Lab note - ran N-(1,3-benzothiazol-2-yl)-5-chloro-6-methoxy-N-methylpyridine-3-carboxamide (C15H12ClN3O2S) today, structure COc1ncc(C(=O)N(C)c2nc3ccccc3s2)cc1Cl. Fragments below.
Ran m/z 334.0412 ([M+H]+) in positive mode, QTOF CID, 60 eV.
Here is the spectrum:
STRONG: 72.9843 / 98.9872 / 114.0109 / 126.9823 / 142.0055 / 170.0006 | MEDIUM: 86.9998
CCS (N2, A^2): 175.4
